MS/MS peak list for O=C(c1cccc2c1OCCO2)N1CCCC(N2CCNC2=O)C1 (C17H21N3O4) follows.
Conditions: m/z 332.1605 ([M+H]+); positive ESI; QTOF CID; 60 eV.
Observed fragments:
low (<5%)	79.0185 [C5H3O+], 91.0187 [C6H3O+], 93.0337 [C6H5O+], 119.0133 [C7H3O2+]
mid (5-30%)	77.0388 [C6H5+], 79.0545 [C6H7+], 107.0500 [C7H7O+], 121.0290 [C7H5O2+], 135.0448 [C8H7O2+], 137.0242 [C7H5O3+]
high (>30%)	107.0136 [C6H3O2+], 163.0397 [C9H7O3+]
CCS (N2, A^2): 173.2
